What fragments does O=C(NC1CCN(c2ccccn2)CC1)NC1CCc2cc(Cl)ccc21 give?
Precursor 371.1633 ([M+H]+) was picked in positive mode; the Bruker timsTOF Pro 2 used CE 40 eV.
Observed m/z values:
107.061(63%) [C6H7N2+], 115.055(13%) [C9H7+], 116.062(12%) [C9H8+], 133.076(9%) [C8H9N2+], 151.031(100%) [C9H8Cl+], 159.092(4%) [C10H11N2+], 161.108(38%) [C10H13N2+], 178.134(4%) [C10H16N3+], 204.113(44%) [C11H14N3O+]
Collision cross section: 186.7
